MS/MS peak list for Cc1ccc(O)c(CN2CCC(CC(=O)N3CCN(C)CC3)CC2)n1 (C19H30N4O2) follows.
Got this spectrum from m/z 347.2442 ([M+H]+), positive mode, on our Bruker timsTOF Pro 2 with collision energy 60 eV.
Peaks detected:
```text
122.0604 100% <C7H8NO+>
94.0653 71% <C6H8N+>
82.0651 62% <C5H8N+>
101.1075 36% <C5H13N2+>
126.0919 21% <C7H12NO+>
83.0492 11% <C5H7O+>
96.0811 9% <C6H10N+>
99.0913 7% <C5H11N2+>
```
